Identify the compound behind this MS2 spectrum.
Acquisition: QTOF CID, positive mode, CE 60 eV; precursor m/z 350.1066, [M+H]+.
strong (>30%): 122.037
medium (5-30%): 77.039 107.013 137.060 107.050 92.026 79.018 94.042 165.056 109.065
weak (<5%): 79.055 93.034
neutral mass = 349.0984
diagnostic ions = 77.039 = phenyl
formula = C17H19NO5S
groups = amide, methoxy, benzene ring
smiles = COc1cc(OC)cc(C(=O)NCCS(=O)(=O)c2ccccc2)c1
